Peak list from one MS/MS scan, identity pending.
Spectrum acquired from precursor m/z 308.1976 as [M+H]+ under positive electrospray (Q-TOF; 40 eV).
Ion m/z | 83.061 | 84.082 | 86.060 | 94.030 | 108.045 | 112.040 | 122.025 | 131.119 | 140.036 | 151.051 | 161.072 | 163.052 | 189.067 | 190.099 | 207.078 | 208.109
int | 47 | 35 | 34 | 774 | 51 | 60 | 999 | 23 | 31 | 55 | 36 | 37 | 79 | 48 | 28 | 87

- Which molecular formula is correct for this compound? C16H25N3O3
- Top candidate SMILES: CN(C)C1CN(C(=O)c2ccc(OC(C)(C)C)cn2)CC1O
